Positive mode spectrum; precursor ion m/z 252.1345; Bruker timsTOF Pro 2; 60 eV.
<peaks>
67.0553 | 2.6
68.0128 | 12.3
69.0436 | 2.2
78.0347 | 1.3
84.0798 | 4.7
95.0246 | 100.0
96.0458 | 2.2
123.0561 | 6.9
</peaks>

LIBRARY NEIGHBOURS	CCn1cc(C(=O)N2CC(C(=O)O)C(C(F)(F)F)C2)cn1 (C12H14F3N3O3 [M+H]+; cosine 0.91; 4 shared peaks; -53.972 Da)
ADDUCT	[M+H]+
FORMULA	C12H17N3O3
PRECURSOR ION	C12H18N3O3+
SMILES	c1nn(CC)cc1C(=O)NC1(C(=O)O)CCCC1
